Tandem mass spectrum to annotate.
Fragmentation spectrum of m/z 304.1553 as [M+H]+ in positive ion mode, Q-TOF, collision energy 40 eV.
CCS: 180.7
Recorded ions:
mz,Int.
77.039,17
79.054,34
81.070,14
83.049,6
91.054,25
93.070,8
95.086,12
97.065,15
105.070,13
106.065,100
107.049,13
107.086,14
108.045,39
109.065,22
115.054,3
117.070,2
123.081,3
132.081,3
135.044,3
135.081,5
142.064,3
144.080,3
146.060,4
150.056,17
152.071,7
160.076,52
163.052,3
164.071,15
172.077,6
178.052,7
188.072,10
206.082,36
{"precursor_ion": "C17H22NO4+", "fragments": "206.082 C11H12NO3+; 160.076 C10H10NO+; 108.045 C6H6NO+; 106.065 C7H8N+; 79.054 C6H7+", "diagnostic_ions": "91.054 = benzyl/tropylium; 77.039 = phenyl", "formula": "C17H21NO4", "rdbe": "8", "groups": "carboxylic acid; amide; benzene ring", "smiles": "c1cc(CC(=O)O)ccc1NC(=O)C1CC1C1CCOCC1"}
